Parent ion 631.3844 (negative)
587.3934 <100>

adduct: [M-H]-
neutral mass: 632.3924
candidate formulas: C36H56O9 (-1.2 ppm), C32H64Cl2FO4P (+2.1 ppm), C29H54ClFN8O4 (-3.8 ppm); 154 CHNOPSFCl formulas within 5 ppm
formula: C36H56O9
fragments: 587.3934 C35H55O7-
neutral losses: CO2 (carbon dioxide) to 587.3934
class: Prenol lipids / Terpene glycosides
groups: carboxylic acid, alcohol, glycoside
smiles: O(C1OC(C)C(O)C(O)C1O)C1CCC2(C)C(CCC3(C)C2CC=C2C4C(C)C(C)CCC4(C(=O)O)CCC23C(=O)O)C1(C)C
instrument: Orbitrap ID-X
collision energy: 15% (normalized)
